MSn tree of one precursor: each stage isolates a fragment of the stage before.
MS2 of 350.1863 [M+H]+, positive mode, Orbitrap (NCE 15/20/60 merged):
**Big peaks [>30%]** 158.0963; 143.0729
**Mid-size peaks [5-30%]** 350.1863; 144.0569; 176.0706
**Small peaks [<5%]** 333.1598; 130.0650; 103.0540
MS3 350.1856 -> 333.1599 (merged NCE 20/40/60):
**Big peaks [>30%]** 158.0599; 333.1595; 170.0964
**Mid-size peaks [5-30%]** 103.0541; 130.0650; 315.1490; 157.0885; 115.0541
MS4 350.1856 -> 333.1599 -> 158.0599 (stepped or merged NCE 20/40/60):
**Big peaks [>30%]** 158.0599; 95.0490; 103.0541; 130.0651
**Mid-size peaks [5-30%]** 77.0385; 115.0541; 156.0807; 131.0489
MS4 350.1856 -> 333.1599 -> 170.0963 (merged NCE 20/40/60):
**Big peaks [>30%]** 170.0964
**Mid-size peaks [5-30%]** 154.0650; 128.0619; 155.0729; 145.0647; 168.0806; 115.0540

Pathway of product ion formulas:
C21H24N3O2+ -(H3N)-> C21H21N2O2+ -(C11H13NO)-> C10H8NO+
C21H24N3O2+ -(H3N)-> C21H21N2O2+ -(C9H9NO2)-> C12H12N+
So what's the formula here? C21H23N3O2
Suggested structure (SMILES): Cc1[nH]c2ccccc2c1CCNCc1ccc(C=CC(=O)NO)cc1
Which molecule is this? Panobinostat
